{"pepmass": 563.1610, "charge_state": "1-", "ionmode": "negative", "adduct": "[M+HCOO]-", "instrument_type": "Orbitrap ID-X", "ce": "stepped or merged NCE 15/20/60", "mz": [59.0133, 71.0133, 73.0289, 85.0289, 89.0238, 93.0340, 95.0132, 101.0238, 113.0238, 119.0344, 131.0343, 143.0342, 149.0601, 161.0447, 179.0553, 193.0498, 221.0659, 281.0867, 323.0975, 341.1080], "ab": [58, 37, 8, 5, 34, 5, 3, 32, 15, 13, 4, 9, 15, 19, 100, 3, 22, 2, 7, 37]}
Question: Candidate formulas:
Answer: C16H31FN6O8S2 (-0.2 ppm), C22H30O14 (-1.5 ppm), C18H35ClN4O7S2 (-1.5 ppm), C30H31ClN2S2 (+2.1 ppm); 247 CHNOPSFCl formulas within 5 ppm
Question: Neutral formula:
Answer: C22H30O14
Question: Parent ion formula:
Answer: C23H31O16-
Question: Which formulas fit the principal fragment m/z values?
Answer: 341.1080 C12H21O11-, 221.0659 C8H13O7-, 179.0553 C6H11O6-, 161.0447 C6H9O5-, 101.0238 C4H5O3-, 89.0238 C3H5O3-, 71.0133 C3H3O2-, 59.0133 C2H3O2-
Question: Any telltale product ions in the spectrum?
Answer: 113.0238 = hexuronic-acid or hexose ring fragment, 59.0133 = acetate or sugar cross-ring ion
Question: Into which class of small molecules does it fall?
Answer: Organooxygen compounds
Question: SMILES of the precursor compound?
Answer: C=CC1C2=CCOC(=O)C2=COC1OC1OC(COC2OC(CO)C(O)C(O)C2O)C(O)C(O)C1O
Question: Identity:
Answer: 6'-O-beta-D-Glucosylgentiopicroside
